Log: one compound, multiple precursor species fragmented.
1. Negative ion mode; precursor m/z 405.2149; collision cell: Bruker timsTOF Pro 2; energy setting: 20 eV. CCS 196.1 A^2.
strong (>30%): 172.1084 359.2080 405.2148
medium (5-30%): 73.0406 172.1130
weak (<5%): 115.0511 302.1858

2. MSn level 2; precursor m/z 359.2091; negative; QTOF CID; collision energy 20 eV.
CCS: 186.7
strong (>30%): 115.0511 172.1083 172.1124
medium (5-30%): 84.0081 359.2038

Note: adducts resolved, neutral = 360.2167 from 405.2149 as [M+HCOO]-, 360.2164 from 359.2091 as [M-H]-.
Formula	C19H28N4O3
Fragments	from the [M-H]- precursor, 172.1124 C12H14N-, 172.1083 C7H14N3O2-, 115.0511 C4H7N2O2-, 84.0081 C3H2NO2-
Smiles	CNC(=O)NCC1CN(C(=O)NCC2(c3ccccc3)CCC2)CCO1
Name	2-{[(methylcarbamoyl)amino]methyl}-N-[(1-phenylcyclobutyl)methyl]morpholine-4-carboxamide
